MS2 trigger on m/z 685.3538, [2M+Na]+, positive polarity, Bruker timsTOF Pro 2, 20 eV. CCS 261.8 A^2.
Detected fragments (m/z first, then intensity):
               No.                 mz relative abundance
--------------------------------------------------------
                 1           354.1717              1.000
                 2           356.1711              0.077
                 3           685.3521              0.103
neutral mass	331.1817
formula	C16H29NO4S
